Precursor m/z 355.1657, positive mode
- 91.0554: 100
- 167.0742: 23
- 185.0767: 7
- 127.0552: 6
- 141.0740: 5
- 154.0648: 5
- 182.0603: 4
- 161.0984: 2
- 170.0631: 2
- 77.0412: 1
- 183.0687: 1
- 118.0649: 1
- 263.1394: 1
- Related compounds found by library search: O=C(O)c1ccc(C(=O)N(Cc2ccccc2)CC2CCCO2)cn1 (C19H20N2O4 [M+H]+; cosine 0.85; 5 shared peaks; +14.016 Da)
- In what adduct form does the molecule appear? [M+H]+
- Candidate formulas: C20H22N2O4 (+1.3 ppm), C15H31ClN2OS2 (+5.1 ppm), C18H19FN6O (-5.7 ppm), C18H21F3N2O2 (+8.2 ppm), C16H32ClO2PS (+9.9 ppm); 66 CHNOPSFCl formulas within 10 ppm
- What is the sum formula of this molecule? C20H22N2O4
- Is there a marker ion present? 91.0554 = benzyl/tropylium
- Compound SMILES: O=C(O)c1ccnc(C(=O)N(Cc2ccccc2)CC2CCOCC2)c1
- Instrument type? Bruker timsTOF Pro 2
- Energy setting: 60 eV
- Collision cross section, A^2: 189.8
